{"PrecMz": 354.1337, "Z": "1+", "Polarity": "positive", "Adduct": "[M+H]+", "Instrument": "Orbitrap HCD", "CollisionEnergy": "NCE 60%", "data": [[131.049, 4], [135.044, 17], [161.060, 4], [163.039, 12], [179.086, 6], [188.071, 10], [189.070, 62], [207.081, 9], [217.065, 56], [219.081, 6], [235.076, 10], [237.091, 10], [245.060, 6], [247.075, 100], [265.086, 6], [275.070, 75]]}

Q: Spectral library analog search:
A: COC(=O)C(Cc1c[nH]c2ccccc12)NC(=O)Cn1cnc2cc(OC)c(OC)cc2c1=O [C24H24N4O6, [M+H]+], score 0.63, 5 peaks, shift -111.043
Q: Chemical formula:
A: C20H19NO5
Q: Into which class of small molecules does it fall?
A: Alkaloids and derivatives > Benzophenanthridine alkaloids > Hexahydrobenzophenanthridine alkaloids
Q: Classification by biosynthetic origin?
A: Alkaloids; Tyrosine alkaloids
Q: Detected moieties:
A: alcohol; tertiary amine; benzene ring
Q: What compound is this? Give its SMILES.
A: CN1Cc2c(ccc3c2OCO3)C2C(O)Cc3cc4c(cc3C21)OCO4
Q: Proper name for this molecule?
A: Chelidonine
Q: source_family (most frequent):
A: Papaveraceae
